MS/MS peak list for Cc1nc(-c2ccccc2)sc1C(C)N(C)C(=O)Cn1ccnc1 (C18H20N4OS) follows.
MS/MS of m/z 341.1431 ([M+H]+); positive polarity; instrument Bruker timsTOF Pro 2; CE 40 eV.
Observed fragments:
[69.0456, 26.2]
[72.0455, 2.7]
[95.0614, 3.5]
[99.0270, 12.5]
[109.0403, 4.2]
[140.0824, 50.7]
[166.0984, 2.7]
[188.0528, 2.6]
[202.0691, 100.0]
CCS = 184.4
